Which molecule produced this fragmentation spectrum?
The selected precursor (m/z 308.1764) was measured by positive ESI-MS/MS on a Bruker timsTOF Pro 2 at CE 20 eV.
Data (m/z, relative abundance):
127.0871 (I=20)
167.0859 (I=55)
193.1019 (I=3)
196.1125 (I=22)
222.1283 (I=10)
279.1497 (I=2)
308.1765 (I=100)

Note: [M+H]+ assumed; M = 308.1764 - 1.0073 = 307.1691 Da.
Q: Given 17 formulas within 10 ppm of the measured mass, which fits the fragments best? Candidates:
C19H21N3O +2.2 ppm, 100%
C9H19F2N9O +3.5 ppm, 98%
C12H18FN9 +7.2 ppm, 80%
C12H26N3O4P +9.9 ppm, 87%
Formula C19H21N3O matches the most product ion signal (+2.2 ppm, 11 rings plus double bonds).
Can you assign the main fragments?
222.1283 C16H16N+, loss of C3H6N2O
196.1125 C14H14N+, loss of C5H8N2O
167.0859 C13H11+, loss of C6H11N3O
127.0871 C6H11N2O+, loss of C13H11N
Product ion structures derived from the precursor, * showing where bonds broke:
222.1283 *C1CN(Cc2cccc(-c3ccccc3)c2)C1
167.0859 *Cc1cccc(-c2ccccc2)c1
127.0871 *CC(C*)N1CCNC1=O
Pretty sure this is C1(N2CCNC2=O)CN(Cc2cccc(-c3ccccc3)c2)C1 - formula checks out as C19H21N3O.
